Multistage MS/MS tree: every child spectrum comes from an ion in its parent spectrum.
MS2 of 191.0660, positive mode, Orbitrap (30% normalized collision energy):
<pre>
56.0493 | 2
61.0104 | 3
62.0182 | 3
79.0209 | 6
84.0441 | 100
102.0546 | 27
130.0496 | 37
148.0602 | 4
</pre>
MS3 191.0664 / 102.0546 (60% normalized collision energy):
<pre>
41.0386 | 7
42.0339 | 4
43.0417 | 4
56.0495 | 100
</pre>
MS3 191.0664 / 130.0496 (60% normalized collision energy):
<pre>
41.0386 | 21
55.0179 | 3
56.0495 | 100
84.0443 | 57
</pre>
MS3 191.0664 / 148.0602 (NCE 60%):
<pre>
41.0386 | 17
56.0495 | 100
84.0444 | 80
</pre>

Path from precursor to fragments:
C6H11N2O5+, minus C2H3NO3 gives C4H8NO2+
C6H11N2O5+, minus CH3NO2 gives C5H8NO3+
C6H11N2O5+, minus CHNO gives C5H10NO4+
Precursor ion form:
[M+H]+
Top-ranked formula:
C6H10N2O5
Compound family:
Carboxylic acids and derivatives / Amino acids, peptides, and analogues
Name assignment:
Carglumic acid
Output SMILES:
NC(=O)NC(CCC(=O)O)C(=O)O
Known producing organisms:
Homo sapiens, Caenorhabditis elegans
